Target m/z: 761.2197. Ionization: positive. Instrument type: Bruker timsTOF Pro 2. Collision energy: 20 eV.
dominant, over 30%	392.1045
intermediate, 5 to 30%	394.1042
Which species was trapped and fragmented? [2M+Na]+. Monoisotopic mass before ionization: 369.1147. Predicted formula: C19H19N3O3S.
